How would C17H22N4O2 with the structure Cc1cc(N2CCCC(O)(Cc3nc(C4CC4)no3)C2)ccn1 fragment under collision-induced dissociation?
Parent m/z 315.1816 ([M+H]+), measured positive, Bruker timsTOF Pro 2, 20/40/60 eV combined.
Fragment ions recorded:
191.1185 (999), 315.1821 (733), 135.0921 (192), 121.0767 (129), 163.0871 (56), 93.0578 (51)
